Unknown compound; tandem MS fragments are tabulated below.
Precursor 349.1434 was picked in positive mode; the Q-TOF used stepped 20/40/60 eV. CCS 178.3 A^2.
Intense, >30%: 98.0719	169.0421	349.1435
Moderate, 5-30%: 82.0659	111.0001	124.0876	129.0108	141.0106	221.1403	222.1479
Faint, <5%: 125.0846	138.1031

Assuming [M+H]+, subtracting the adduct gives 349.1434 - 1.0073 = 348.1361 Da for the neutral.
At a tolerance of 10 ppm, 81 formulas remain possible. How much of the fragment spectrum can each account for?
C10H21ClN10S +0.4 ppm, 100%
C12H18F2N6O4 +1.0 ppm, 100%
C14H24N2O6S +1.8 ppm, 100%
C15H20N6O2S -2.1 ppm, 100%
C17H21ClN4O2 +2.4 ppm, 100%
NOTE: C17H21ClN4O2 and C10H21ClN10S tie on coverage -> reporting C17H21ClN4O2 (+2.4 ppm, RDBE 9)
Fragments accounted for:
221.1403 C11H17N4O+, loss of C6H5ClO
169.0421 C9H10ClO+, loss of C8H12N4O
129.0108 C6H6ClO+, loss of C11H16N4O
124.0876 C6H10N3+, loss of C11H12ClNO2
111.0001 C6H4Cl+, loss of C11H18N4O2
98.0719 C4H8N3+, loss of C13H14ClNO2
82.0659 C5H8N+, loss of C12H14ClN3O2
Observed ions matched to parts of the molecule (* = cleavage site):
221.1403 *C(C)(C)C(=O)N1CC(n2nc(C)nc2C)C1
169.0421 *C(C)(C)Oc1cccc(Cl)c1
129.0108 *Oc1cccc(Cl)c1
111.0001 *c1cccc(Cl)c1
Output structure Cc1nc(C)n(C2CN(C(=O)C(C)(C)Oc3cccc(Cl)c3)C2)n1, formula C17H21ClN4O2.
Be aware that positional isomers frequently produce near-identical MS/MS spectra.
